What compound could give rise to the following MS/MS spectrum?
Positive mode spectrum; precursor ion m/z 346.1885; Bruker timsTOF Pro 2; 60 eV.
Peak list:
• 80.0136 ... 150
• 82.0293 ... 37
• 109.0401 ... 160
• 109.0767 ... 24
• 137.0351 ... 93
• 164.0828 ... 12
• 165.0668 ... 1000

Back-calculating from [M+H]+, 346.1885 - 1.0073 yields a neutral mass of 345.1812 Da.
Entry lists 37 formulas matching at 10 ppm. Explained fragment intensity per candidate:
C14H24FN5O4 0.0 ppm, 100%
C15H28N3O4P -1.5 ppm, 100%
C17H23N5O3 +3.3 ppm, 100%
Parsimony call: C17H23N5O3 (+3.3 ppm, RDBE 9) beats C14H24FN5O4, which covers the fragments equally but needs more heteroatom kinds.
Consistent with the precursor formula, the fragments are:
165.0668 C8H9N2O2+, loss of C9H15N3O
137.0351 C6H5N2O2+, loss of C11H19N3O
109.0401 C5H5N2O+, loss of C12H19N3O2
82.0293 C4H4NO+, loss of C13H20N4O2
80.0136 C4H2NO+, loss of C13H22N4O2
Proposed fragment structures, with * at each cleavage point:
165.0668 *C(=O)c1nn2c(c1C)OCCC2
109.0401 *C(*)Cc1nnc(C)o1
Correct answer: Cc1nnc(CC2CCC(NC(=O)c3nn4c(c3C)OCCC4)C2)o1 with formula C17H23N5O3
